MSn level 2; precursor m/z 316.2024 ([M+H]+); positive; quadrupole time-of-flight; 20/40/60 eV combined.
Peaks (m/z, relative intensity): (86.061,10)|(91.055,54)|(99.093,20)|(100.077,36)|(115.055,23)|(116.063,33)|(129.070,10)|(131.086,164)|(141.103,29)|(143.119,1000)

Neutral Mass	315.1947
Precursor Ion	C18H26N3O2+
Fragments	143.119 C7H15N2O+; 131.086 C10H11+; 91.055 C7H7+
Diagnostic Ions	100.077 = methylene-morpholinium, 91.055 = benzyl/tropylium
Formula	C18H25N3O2
Rdbe	8
Groups	tertiary amine, urea, benzene ring, piperazine, morpholine
Smiles	C12COCCN1CCN(C(=O)NCc1ccc(C3CC3)cc1)C2
